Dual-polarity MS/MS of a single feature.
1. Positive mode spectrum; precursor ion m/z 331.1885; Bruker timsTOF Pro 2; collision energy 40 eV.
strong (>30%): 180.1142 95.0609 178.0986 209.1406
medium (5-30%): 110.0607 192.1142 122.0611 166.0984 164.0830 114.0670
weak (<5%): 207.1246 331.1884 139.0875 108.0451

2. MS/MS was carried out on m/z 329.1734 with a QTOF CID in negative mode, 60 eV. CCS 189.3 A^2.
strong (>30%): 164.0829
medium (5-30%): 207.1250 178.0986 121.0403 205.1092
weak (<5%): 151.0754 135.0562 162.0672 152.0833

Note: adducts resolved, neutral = 330.1812 from 331.1885 as [M+H]+, 330.1807 from 329.1734 as [M-H]-.
formula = C16H22N6O2
fragments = from the [M-H]- precursor, 207.1250 C10H15N4O-, 205.1092 C10H13N4O-, 178.0986 C9H12N3O-, 164.0829 C8H10N3O-, 121.0403 C6H5N2O-
smiles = CN(C)c1nc(O)cc(C2CCN(C(=O)Cc3cnn(C)c3)C2)n1
